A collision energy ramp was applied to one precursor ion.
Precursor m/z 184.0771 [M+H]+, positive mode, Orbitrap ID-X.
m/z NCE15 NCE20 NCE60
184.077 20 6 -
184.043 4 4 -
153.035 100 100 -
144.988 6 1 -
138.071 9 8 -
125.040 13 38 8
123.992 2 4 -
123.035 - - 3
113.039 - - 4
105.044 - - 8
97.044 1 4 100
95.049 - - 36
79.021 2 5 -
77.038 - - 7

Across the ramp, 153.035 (C8H6FO2+) is the base peak at the low end and 97.044 (C6H6F+) at the high end.
1. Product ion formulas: 153.035 C8H6FO2+; 125.040 C7H6FO+; 97.044 C6H6F+
2. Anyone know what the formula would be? C9H10FNO2
3. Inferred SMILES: CNC(C(=O)O)c1ccc(F)cc1
